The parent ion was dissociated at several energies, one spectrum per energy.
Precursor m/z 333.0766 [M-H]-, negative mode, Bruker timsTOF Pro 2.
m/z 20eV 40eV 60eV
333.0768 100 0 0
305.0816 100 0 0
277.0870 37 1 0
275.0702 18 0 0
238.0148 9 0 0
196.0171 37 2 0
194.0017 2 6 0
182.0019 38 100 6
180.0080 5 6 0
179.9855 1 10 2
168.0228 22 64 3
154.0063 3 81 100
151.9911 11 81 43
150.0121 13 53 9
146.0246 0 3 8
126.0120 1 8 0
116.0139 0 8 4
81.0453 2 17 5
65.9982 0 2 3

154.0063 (C7H5ClNO-) becomes the base peak at high energy, while 305.0816 (C14H14ClN4O2-) holds that role at low energy.
Proposed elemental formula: C15H15ClN4O3. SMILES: O1CC(=O)N(CC(=O)NCc2ccnn2C)c2cc(Cl)ccc21.
